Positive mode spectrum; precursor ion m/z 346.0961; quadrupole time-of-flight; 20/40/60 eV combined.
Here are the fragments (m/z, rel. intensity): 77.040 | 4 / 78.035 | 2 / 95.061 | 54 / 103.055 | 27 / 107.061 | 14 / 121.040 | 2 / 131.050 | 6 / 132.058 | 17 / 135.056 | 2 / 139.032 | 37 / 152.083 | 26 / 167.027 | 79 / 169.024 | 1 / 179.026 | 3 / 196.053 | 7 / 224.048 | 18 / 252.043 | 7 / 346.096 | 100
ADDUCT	[M+H]+
FORMULA	C17H16ClN3O3
NAME	2-[(6-chloro-3,4-dihydro-2H-1-benzopyran-4-yl)formamido]-N-(pyridin-3-yl)acetamide
SMILES	O=C(CNC(=O)C1CCOc2ccc(Cl)cc21)Nc1cccnc1
